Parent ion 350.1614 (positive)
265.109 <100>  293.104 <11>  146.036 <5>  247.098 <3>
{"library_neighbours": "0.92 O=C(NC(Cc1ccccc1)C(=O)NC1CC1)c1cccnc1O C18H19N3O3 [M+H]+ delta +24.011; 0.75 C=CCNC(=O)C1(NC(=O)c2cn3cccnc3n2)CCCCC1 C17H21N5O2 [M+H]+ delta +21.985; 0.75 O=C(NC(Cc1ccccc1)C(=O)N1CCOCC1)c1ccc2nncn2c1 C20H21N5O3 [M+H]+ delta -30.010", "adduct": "[M+H]+", "formula": "C19H19N5O2", "fragments": "293.104 C16H13N4O2+; 265.109 C15H13N4O+; 146.036 C7H4N3O+", "rdbe": "13", "groups": "amide; benzene ring", "smiles": "O=C(NC(Cc1ccccc1)C(=O)NC1CC1)c1cccc2nn[nH]c12", "instrument": "Bruker timsTOF Pro 2", "collision_energy": "20 eV", "ccs": "182.8"}
